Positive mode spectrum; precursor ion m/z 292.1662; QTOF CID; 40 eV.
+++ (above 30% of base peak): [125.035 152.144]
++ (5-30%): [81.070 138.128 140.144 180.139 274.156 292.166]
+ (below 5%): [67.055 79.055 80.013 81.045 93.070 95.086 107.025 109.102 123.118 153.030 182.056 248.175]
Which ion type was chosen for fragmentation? [M+H]+. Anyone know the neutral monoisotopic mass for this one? 291.1583. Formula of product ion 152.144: C10H18N+. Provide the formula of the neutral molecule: C15H21N3O3. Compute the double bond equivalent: 7. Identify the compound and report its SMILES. O=C(O)c1cnn(CC(=O)N2CC3CCCCCC3C2)c1.
